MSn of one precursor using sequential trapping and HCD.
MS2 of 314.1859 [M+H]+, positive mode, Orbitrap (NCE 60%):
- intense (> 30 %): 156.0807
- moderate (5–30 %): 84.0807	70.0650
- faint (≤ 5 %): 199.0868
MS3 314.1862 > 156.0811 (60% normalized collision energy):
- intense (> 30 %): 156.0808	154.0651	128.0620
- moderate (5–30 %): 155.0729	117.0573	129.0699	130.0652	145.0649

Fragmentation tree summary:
C18H24N3O2+ -(C7H14N2O2)-> C11H10N+
Provide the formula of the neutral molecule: C18H23N3O2
Proposed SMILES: COC1CCN(C(=O)NCCc2cccc3cccnc23)CC1
